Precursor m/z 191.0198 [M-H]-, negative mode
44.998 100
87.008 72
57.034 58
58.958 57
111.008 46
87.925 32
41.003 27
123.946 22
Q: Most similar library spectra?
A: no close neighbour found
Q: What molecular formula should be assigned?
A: C6H8O7
Q: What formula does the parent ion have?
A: C6H7O7-
Q: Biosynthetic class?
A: Fatty acids / Fatty Acids and Conjugates / Hydroxy fatty acids
Q: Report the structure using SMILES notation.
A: O=C(O)C(O)(CC(=O)O)CC(=O)O
Q: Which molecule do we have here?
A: citric acid
Q: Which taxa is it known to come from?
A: Caenorhabditis elegans, Aronia melanocarpa, Vaccinium macrocarpon and 17 more
Q: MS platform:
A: Orbitrap ID-X
Q: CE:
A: NCE 60%
